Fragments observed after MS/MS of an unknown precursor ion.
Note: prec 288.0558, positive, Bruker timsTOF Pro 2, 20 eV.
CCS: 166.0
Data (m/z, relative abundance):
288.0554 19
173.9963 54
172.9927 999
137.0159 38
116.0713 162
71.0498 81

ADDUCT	[M+H]+
FORMULA	C13H15Cl2NO2
SMILES	CC(NC(=O)C1CCCO1)c1ccc(Cl)c(Cl)c1
